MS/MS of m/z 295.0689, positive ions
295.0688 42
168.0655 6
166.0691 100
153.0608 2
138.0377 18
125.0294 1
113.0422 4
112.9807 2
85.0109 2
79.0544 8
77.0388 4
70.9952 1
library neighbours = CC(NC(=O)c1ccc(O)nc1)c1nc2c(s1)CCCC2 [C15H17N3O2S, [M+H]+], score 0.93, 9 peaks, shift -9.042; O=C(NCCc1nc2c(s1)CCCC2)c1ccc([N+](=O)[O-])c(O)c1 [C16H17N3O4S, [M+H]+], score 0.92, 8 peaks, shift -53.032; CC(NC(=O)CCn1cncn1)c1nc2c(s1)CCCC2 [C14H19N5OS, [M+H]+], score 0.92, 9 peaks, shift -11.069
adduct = [M+H]+
neutral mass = 294.0609
formula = C12H14N4OS2
precursor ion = C12H15N4OS2+
fragments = 166.0691 C9H12NS+, 138.0377 C7H8NS+
smiles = O=C(NCCc1nc2c(s1)CCCC2)c1cnsn1
instrument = Bruker timsTOF Pro 2
collision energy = stepped 20/40/60 eV
ccs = 165.2
